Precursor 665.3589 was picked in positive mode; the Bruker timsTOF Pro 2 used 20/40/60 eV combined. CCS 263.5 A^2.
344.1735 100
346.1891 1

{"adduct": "[2M+Na]+", "formula": "C20H23N3O", "fragments": "344.1735 C20H23N3NaO+"}
